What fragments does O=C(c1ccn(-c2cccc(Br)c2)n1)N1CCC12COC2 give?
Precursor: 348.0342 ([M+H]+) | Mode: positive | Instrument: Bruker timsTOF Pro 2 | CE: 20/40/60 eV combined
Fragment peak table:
mz | Height (%)
:--- | :---
82.066 | 2
114.034 | 3
115.042 | 10
142.053 | 23
170.049 | 3
247.983 | 5
248.967 | 100
277.993 | 8
289.994 | 3
320.005 | 3
348.035 | 21
Ion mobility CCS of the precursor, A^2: 172.3
